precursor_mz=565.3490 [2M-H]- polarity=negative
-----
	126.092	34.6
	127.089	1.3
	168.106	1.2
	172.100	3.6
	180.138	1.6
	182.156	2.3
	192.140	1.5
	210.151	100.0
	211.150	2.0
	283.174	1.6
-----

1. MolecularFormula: C15H25NO4
2. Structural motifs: carboxylic acid, amide
3. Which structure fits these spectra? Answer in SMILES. O=C(O)CCN(CC1CCCO1)C(=O)C1CCCCC1
4. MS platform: Bruker timsTOF Pro 2
5. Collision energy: 60 eV
6. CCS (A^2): 244.4
